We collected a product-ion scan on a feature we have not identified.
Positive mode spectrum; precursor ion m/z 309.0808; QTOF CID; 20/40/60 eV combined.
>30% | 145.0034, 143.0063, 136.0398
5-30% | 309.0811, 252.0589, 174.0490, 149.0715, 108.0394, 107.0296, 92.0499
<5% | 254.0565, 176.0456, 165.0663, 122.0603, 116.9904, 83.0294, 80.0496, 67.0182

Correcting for [M+H]+, the parent compound comes out at 309.0808 - 1.0073 = 308.0735 Da.
Taking C15H14ClFN2O2 from the 65 candidates at 10 ppm (+2.4 ppm error, RDBE 9).
Assign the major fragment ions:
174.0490 C8H10ClFN+, loss of C7H5NO2
143.0063 C7H5ClF+, loss of C8H10N2O2
136.0398 C7H6NO2+, loss of C8H9ClFN
107.0296 C7H4F+, loss of C8H11ClN2O2
92.0499 C6H6N+, loss of C9H9ClFNO2
Substructure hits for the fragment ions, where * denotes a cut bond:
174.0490 *N(C)Cc1ccc(Cl)c(F)c1
143.0063 *Cc1ccc(Cl)c(F)c1
136.0398 *C(=O)c1c[nH]c(C)cc1=O
107.0296 *Cc1ccc(*)c(F)c1
Note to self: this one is Cc1cc(=O)c(C(=O)N(C)Cc2ccc(Cl)c(F)c2)c[nH]1, C15H14ClFN2O2.
